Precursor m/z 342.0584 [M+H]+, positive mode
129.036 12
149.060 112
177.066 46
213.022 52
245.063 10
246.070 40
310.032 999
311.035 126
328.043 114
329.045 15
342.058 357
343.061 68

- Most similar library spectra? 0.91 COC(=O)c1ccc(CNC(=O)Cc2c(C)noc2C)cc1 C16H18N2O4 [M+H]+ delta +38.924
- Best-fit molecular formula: C13H15N3O4S2
- Can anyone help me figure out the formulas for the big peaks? 328.043 C12H14N3O4S2+; 310.032 C12H12N3O3S2+; 149.060 C9H9O2+
- Anyone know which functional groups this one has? ester; methoxy; sulfonamide; benzene ring
- Deduced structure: CCc1nnc(NS(=O)(=O)c2ccc(C)c(C(=O)OC)c2)s1
- Name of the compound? methyl 5-[(5-ethyl-1,3,4-thiadiazol-2-yl)sulfamoyl]-2-methylbenzoate
- Which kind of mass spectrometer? Bruker timsTOF Pro 2
- CE: 20 eV
- Collision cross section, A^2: 244.9
